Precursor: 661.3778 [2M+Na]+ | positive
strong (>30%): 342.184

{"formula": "C19H26FNO2", "instrument": "Bruker timsTOF Pro 2", "collision_energy": "20 eV", "ccs": "248.9"}
